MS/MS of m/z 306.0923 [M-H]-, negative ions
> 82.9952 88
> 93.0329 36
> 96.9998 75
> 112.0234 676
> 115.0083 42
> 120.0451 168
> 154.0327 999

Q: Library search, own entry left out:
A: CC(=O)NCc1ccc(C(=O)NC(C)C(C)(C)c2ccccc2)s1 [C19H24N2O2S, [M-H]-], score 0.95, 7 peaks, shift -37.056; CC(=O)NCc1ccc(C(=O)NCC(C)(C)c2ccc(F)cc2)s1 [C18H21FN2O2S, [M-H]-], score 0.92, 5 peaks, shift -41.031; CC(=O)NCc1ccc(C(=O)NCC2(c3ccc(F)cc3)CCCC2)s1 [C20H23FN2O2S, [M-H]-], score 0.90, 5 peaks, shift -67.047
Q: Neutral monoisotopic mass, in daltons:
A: 307.0991
Q: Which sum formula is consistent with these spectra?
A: C14H17N3O3S
Q: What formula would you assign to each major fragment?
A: 154.0327 C7H8NOS-, 112.0234 C5H6NS-, 96.9998 C4H3NS-, 93.0329 C6H5O-, 82.9952 C4H3S-
Q: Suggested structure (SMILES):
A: CC(=O)NCc1ccc(C(=O)NCc2c(C)noc2C)s1
Q: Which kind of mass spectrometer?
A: Bruker timsTOF Pro 2
Q: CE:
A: 40 eV
Q: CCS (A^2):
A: 181.0
